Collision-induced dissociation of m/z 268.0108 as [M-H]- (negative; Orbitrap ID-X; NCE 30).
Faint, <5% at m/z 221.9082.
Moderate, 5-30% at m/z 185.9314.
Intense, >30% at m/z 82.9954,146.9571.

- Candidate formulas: C5H10F3NO6S (-0.1 ppm), C11H11NO3S2 (+0.2 ppm), C9H5F2N5OS (-0.8 ppm), C7H7F3N3O3P (+1.4 ppm), C6H12ClN5OS2 (+3.3 ppm); 18 CHNOPSFCl formulas within 5 ppm
- State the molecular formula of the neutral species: C11H11NO3S2
- Identify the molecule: N-(4-hydroxyphenyl)-N-methylthiophene-2-sulfonamide
- SMILES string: CN(c1ccc(O)cc1)S(=O)(=O)c1cccs1
